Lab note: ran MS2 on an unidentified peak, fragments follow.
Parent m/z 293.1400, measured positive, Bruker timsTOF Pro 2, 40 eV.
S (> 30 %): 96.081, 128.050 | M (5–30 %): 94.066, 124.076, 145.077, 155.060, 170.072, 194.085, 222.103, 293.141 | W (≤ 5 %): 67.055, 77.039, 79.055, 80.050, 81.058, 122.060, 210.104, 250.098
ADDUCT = [M+H]+
NEUTRAL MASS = 292.1324
PRECURSOR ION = C17H17N4O+
FRAGMENTS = 222.103 C14H12N3+, 210.104 C13H12N3+, 170.072 C10H8N3+, 128.050 C9H6N+, 96.081 C6H10N+, 94.066 C6H8N+, 81.058 C5H7N+, 67.055 C5H7+
DIAGNOSTIC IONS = 77.039 = phenyl
FORMULA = C17H16N4O
RDBE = 12
GROUPS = tertiary amine, benzene ring, pyridine, piperidine, pyrrolidine
SMILES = c1ccc2c(-c3noc(C45CCN(CC4)C5)n3)nccc2c1
